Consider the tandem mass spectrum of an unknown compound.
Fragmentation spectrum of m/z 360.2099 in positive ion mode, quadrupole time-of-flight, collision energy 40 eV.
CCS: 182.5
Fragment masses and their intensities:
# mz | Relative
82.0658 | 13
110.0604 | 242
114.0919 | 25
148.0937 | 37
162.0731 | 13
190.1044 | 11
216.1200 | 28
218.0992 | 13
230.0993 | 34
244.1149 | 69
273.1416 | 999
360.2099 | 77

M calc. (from [M+H]+): 360.2099 - 1.0073 = 359.2026 Da
Candidates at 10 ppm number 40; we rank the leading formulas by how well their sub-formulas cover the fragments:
C12H25N9O4 -0.9 ppm, 100%
C17H27F2N3O3 +1.6 ppm, 100%
C13H23F2N9O +9.1 ppm, 99%
C13H26FN9S +2.9 ppm, 98%
C20H26FN3O2 +4.8 ppm, 98%
Fragment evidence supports C17H27F2N3O3 and C12H25N9O4 equally; accepted formula C17H27F2N3O3 at +1.6 ppm with RDBE 5.
Peak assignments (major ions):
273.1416 C13H19F2N2O2+, loss of morpholine (C4H9NO)
244.1149 C12H16F2NO2+, loss of C5H12N2O
230.0993 C11H14F2NO2+, loss of C6H14N2O
148.0937 C7H12F2N+, loss of C10H16N2O3
110.0604 C6H8NO+, loss of C11H20F2N2O2
Identification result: 4-[4-(difluoromethyl)piperidine-1-carbonyl]-1-[2-(morpholin-4-yl)ethyl]pyrrolidin-2-one (C17H27F2N3O3) with SMILES O=C1CC(C(=O)N2CCC(C(F)F)CC2)CN1CCN1CCOCC1.
